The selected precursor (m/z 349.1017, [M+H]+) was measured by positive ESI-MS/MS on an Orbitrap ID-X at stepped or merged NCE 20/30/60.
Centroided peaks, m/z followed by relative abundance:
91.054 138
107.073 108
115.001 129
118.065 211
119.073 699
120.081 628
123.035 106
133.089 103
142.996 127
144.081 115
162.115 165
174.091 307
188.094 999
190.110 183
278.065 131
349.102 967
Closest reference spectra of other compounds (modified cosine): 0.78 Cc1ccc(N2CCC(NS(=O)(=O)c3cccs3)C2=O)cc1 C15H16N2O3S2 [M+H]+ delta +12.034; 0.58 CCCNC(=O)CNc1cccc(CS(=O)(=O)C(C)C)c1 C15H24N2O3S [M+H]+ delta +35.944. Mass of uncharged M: 348.0944. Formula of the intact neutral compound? C17H17FN2O3S. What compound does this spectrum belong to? 3-FLUORO-N-[1-(4-METHYLPHENYL)-2-OXOPYRROLIDIN-3-YL]BENZENE-1-SULFONAMIDE. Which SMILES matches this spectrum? Cc1ccc(N2CCC(NS(=O)(=O)c3cccc(F)c3)C2=O)cc1.
